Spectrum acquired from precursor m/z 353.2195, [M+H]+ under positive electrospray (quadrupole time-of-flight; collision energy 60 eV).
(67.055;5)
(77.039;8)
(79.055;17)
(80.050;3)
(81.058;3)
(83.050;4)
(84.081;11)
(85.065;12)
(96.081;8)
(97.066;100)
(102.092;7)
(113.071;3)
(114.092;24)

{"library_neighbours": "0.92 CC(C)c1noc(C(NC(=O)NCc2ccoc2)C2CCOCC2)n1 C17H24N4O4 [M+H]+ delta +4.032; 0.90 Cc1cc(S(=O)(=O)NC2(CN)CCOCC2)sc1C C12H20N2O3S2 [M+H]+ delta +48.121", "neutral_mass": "352.2111", "formula": "C17H28N4O4", "precursor_ion": "C17H29N4O4+", "smiles": "O1CCC(C(NC(=O)NCC2CCCO2)c2nc(C(C)C)no2)CC1"}
